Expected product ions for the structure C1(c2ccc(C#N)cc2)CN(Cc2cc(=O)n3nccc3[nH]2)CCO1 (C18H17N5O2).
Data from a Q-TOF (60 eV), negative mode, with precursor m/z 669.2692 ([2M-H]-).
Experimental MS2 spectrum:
102.035 5 (C7H4N-),
144.046 89 (C9H6NO-),
189.078 20 (C9H9N4O-),
203.094 4 (C10H11N4O-),
334.130 100 (C18H16N5O2-)
CCS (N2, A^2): 255.3
